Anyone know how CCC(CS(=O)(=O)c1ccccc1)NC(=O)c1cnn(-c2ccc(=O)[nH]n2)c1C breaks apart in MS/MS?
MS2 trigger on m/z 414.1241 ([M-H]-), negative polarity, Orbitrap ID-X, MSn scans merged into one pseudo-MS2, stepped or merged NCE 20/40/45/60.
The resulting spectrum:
strong (>30%): 41.998 63.962 218.068
medium (5-30%): 81.046 141.002 258.100 272.115 414.124
